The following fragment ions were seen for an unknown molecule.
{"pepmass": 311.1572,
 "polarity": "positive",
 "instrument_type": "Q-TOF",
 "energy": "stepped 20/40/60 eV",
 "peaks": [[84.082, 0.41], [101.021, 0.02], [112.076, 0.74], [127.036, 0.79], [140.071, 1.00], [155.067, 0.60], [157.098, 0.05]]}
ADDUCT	[M+H]+
NEUTRAL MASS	310.1493
PRECURSOR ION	C16H21F2N2O2+
FRAGMENTS	157.098 C7H13N2O2+, 155.067 C9H9F2+, 140.071 C7H10NO2+, 112.076 C6H10NO+, 84.082 C5H10N+
DIAGNOSTIC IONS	84.082 = tetrahydropyridinium (piperidine type)
FORMULA	C16H20F2N2O2
RDBE	7
GROUPS	amide; lactam; benzene ring; aryl fluoride
SMILES	CC(C)(NC(=O)CN1CCCCC1=O)c1ccc(F)c(F)c1
NAME	N-[2-(3,4-difluorophenyl)propan-2-yl]-2-(2-oxopiperidin-1-yl)acetamide
